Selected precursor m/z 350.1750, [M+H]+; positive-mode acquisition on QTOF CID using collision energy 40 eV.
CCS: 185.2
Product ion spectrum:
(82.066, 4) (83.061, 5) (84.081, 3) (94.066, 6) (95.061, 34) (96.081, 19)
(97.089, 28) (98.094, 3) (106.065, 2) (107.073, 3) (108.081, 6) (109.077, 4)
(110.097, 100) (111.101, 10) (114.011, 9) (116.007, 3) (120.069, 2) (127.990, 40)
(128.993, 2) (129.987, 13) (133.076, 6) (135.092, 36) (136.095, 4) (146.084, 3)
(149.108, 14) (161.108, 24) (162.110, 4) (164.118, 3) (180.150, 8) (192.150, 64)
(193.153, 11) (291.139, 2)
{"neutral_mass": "349.1669", "precursor_ion": "C17H25ClN5O+", "formula": "C17H24ClN5O", "smiles": "CN(CC1CCCN(C)C1c1ccnn1C)C(=O)c1cc(Cl)c[nH]1"}
